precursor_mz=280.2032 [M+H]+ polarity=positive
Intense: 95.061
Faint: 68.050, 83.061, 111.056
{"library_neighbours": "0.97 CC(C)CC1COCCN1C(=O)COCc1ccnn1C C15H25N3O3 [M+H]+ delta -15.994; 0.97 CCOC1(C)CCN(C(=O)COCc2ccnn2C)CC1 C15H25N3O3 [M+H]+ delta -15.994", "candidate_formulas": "C13H30NO3P (-1.5 ppm), C8H25N9S (+2.0 ppm), C15H25N3O2 (+4.5 ppm); 10 CHNOPSFCl formulas within 10 ppm", "formula": "C15H25N3O2", "smiles": "Cn1nccc1COCC(=O)N1CCCC1C(C)(C)C", "name": "1-(2-tert-butylpyrrolidin-1-yl)-2-[(1-methyl-1H-pyrazol-5-yl)methoxy]ethan-1-one", "instrument": "Bruker timsTOF Pro 2", "collision_energy": "60 eV"}
